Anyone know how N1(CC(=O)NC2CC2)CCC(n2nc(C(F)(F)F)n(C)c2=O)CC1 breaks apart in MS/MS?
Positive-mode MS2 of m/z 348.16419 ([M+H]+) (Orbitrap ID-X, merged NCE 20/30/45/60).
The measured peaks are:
|Peak m/z|Intensity|
|---:|---:|
|348.16418|100|
|263.11168|100|
|234.08531|5|
|220.06954|100|
|206.05399|6|
|180.03821|3|
|168.03821|17|
|96.08071|9|
|68.04949|6|
|44.04953|19|
|42.03393|3|
